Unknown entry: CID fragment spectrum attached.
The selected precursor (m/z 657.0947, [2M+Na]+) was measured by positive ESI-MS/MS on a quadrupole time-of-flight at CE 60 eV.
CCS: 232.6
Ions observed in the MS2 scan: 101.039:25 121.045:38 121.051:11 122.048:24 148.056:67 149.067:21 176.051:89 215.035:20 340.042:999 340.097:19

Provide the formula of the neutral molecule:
C16H12FNO3S
Detected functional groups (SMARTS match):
sulfone, benzene ring, aryl fluoride
Name:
4-[(benzenesulfonyl)methyl]-2-(4-fluorophenyl)-1,3-oxazole
Structure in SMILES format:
S(=O)(=O)(Cc1coc(-c2ccc(F)cc2)n1)c1ccccc1
